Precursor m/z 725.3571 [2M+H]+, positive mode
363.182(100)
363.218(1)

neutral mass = 362.1743
formula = C21H22N4O2
instrument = Bruker timsTOF Pro 2
collision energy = 40 eV
ccs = 253.4
